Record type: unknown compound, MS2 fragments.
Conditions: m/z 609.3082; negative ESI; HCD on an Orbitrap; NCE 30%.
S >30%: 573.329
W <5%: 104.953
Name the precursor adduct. [M+Cl]-
What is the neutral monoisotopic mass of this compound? 574.3382
Annotate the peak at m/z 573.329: C33H44F3N2O3-
What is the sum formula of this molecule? C33H45F3N2O3
Predicted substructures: amide, ketone, nitrile, trifluoromethyl
Compound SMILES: CC1(C)CCC2(C(=O)NCC(F)(F)F)CCC3(C)C(C(=O)CC4C5(C)C=C(C#N)C(=O)C(C)(C)C5CCC43C)C2C1
Exam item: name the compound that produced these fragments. CDDO-dhTFEA
